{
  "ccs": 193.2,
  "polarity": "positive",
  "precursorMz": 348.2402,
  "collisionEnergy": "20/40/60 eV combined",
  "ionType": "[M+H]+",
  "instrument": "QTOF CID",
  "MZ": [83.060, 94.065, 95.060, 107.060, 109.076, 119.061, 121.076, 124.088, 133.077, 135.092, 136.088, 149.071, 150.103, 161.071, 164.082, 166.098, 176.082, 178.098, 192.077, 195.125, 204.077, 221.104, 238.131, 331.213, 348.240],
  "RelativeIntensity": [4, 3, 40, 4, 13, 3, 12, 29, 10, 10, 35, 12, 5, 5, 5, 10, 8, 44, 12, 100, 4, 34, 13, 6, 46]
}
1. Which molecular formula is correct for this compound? C18H29N5O2
2. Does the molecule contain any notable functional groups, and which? amide; urea; pyrrolidine; pyrazole
3. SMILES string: Cn1cc(C2CN(C(=O)NC3CCCC(C)(C)C3)CC2C(N)=O)cn1
